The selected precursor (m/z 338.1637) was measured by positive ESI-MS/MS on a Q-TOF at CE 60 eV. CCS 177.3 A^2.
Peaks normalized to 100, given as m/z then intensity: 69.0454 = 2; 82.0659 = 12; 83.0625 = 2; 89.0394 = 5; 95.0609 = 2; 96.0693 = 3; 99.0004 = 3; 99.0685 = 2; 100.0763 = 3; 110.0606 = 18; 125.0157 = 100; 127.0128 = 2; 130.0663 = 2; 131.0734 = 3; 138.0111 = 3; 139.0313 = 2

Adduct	[M+H]+
Formula	C17H24ClN3O2
Smiles	O=C1CC(NCc2ccccc2Cl)CN1CCN1CCOCC1
